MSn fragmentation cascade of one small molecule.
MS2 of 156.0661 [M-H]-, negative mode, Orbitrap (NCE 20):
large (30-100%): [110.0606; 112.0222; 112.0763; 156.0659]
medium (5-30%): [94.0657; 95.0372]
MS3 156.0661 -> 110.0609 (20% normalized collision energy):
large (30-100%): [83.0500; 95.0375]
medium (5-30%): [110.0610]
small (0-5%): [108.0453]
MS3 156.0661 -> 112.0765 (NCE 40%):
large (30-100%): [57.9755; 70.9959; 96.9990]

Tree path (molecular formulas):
C7H10NO3- -(CH2O2)-> C6H8NO-
C7H10NO3- -(CO2)-> C6H10NO-
formula: C7H11NO3
smiles: OC(=O)C1(C(=O)N(C)C)CC1
name: 1-(dimethylcarbamoyl)cyclopropane-1-carboxylic acid
